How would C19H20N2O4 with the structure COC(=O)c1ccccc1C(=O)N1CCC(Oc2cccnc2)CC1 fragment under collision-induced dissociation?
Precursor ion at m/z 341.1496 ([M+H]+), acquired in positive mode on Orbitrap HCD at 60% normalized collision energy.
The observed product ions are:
picco 95.049: 28 [C6H7O+]
picco 96.044: 217 [C5H6NO+]
picco 133.028: 144 [C8H5O2+]
picco 135.044: 105 [C8H7O2+]
picco 160.039: 82 [C9H6NO2+]
picco 163.039: 1000 [C9H7O3+]
